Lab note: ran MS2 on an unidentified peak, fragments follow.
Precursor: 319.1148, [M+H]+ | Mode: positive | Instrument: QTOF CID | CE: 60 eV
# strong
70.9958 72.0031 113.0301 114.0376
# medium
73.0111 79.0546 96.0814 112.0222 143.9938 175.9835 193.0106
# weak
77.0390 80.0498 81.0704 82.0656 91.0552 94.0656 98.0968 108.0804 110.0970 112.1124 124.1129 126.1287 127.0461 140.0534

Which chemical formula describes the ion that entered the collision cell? C13H23N2O3S2+. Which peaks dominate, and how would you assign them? 114.0376 C5H8NS+; 113.0301 C5H7NS+; 112.0222 C5H6NS+. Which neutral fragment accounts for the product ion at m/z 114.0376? C8H15NO3S. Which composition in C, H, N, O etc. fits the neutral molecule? C13H22N2O3S2. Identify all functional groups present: alcohol, sulfonamide, thiazole. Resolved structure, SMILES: C(O)CC1CCCN(S(=O)(=O)c2sc(C)nc2C)CC1.
